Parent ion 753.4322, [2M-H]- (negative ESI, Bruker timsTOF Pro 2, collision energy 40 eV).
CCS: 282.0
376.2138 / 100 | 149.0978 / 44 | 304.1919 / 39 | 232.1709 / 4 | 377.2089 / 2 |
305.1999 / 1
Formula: C21H31NO5
Fragments: 376.2138 C21H30NO5-, 304.1919 C18H26NO3-, 149.0978 C10H13O-
Groups: carboxylic acid; amide; benzene ring
Smiles: Cc1ccc(C(C)C)c(OC(C)C(=O)N(CCC(=O)O)C2CCOCC2)c1
